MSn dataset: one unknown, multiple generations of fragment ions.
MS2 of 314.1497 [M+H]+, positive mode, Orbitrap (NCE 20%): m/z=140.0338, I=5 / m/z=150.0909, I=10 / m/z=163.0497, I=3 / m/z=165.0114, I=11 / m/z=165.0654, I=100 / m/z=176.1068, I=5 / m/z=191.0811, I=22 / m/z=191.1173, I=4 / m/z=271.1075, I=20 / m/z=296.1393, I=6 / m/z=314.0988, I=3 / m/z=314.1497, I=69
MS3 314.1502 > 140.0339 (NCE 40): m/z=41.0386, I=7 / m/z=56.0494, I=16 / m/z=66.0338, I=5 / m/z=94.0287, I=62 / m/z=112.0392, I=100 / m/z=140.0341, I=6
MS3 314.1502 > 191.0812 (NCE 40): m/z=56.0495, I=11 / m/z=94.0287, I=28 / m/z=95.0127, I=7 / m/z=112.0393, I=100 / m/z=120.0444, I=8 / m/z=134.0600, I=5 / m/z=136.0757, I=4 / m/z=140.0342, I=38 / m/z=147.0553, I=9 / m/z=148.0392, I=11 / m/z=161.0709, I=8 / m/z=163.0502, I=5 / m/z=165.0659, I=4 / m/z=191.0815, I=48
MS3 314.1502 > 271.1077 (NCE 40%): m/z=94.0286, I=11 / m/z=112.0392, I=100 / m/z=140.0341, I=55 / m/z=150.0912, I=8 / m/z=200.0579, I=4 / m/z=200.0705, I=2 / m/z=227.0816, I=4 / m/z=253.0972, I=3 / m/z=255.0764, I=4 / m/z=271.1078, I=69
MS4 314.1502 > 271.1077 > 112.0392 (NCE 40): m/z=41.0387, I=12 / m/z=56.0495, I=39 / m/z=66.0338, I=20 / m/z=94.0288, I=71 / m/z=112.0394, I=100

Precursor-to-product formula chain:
C17H20N3O3+ -(C7H9NO)-> C10H11N2O2+
C17H20N3O3+ -(C2H5N)-> C15H15N2O3+
1. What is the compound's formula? C17H19N3O3
2. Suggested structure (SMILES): COc1cccc(N2CCN(C(=O)c3cccc(=O)[nH]3)CC2)c1
3. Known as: 6-[4-(3-methoxyphenyl)piperazine-1-carbonyl]-1,2-dihydropyridin-2-one
